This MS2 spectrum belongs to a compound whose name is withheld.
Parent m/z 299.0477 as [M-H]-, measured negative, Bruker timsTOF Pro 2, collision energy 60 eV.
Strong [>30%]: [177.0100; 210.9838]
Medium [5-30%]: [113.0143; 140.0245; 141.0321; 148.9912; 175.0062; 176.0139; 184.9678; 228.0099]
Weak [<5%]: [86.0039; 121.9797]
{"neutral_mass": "300.0545", "formula": "C12H14Cl2N4O", "groups": "urea, benzene ring, imidazole, aryl chloride", "smiles": "CCNC(=O)NC(C)c1nc2cc(Cl)c(Cl)cc2[nH]1", "name": "1-[1-(5,6-dichloro-1H-1,3-benzodiazol-2-yl)ethyl]-3-ethylurea"}
